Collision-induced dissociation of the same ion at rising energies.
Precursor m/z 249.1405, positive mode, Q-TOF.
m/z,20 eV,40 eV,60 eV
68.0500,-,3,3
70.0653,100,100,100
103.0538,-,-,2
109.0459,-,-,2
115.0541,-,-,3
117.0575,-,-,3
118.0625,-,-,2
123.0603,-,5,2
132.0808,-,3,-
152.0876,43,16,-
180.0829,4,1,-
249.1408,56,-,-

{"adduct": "[M+H-CH3OH]+", "fragments": "152.0876 C9H11FN+; 70.0653 C4H8N+", "formula": "C15H21FN2O2", "smiles": "CC1CN(CC(=O)NC(C)c2ccc(F)cc2)CCO1"}
